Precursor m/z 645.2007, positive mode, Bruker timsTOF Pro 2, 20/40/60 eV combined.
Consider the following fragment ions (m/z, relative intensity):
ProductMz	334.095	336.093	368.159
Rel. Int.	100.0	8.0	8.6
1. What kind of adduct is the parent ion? [2M+Na]+
2. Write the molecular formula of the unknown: C12H17N5O3S
3. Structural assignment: CC(C)Cn1cnc(S(=O)(=O)Nc2noc(C3CC3)n2)c1
